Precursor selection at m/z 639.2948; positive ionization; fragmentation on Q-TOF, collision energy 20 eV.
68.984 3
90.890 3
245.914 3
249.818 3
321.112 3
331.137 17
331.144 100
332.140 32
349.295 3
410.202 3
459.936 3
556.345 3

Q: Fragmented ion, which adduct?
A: [2M+Na]+
Q: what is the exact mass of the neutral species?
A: 308.1525
Q: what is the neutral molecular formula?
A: C19H20N2O2
Q: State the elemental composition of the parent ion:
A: C38H40N4NaO4+
Q: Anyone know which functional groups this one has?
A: urea, benzene ring
Q: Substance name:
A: N-(2,3-dihydro-1-benzofuran-3-yl)-2,3,4,5-tetrahydro-1H-2-benzazepine-2-carboxamide
Q: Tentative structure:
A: O=C(NC1COc2ccccc21)N1CCCc2ccccc2C1
